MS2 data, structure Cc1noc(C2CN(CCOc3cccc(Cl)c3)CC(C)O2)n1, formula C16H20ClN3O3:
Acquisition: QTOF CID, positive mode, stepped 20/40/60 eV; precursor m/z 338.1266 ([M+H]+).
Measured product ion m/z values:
91.0551 ... 0.06 "C7H7+", 98.0968 ... 0.03 "C6H12N+", 111.0002 ... 0.03 "C6H4Cl+", 120.0578 ... 0.03, 126.0923 ... 0.06 "C7H12NO+", 155.0268 ... 0.06 "C8H8ClO+", 184.0534 ... 0.03 "C9H11ClNO+", 210.1246 ... 0.13 "C10H16N3O2+", 224.0846 ... 0.15 "C12H15ClNO+", 226.0997 ... 0.11 "C12H17ClNO+", 254.0949 ... 0.25 "C13H17ClNO2+", 338.1274 ... 1.00 "C16H21ClN3O3+"
